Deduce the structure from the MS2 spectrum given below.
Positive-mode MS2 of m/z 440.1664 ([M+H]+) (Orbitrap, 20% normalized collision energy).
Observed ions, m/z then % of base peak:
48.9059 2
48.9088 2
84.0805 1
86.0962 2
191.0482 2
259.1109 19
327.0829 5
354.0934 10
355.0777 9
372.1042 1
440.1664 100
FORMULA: C20H29N3O4S2
NAME: N-CYCLOPENTYL-1-{[4-(PYRROLIDINE-1-CARBONYL)THIOPHEN-2-YL]SULFONYL}PIPERIDINE-4-CARBOXAMIDE
SMILES: O=C(NC1CCCC1)C1CCN(S(=O)(=O)c2cc(C(=O)N3CCCC3)cs2)CC1
